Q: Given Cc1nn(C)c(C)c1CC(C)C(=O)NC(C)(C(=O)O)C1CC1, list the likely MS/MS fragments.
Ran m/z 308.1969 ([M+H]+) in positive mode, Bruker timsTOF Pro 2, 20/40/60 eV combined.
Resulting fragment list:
- 123.092=100
- 151.124=2
- 179.119=4
- 196.145=6
- 197.130=9
- 308.198=39
CCS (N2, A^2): 168.2
